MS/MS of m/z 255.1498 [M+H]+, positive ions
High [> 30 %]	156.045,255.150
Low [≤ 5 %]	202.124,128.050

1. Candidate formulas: C8H20ClFN6 (+1.3 ppm), C16H18N2O (+2.4 ppm), C6H16F2N8O (+4.0 ppm), C8H22N4O3S (+5.0 ppm), C9H15FN8 (+8.5 ppm); 13 CHNOPSFCl formulas within 10 ppm
2. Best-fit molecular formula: C16H18N2O
3. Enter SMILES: CC1CCN(C(=O)c2cccc3cccnc23)CC1
4. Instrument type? Bruker timsTOF Pro 2
5. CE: 20 eV
6. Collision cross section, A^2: 157.7
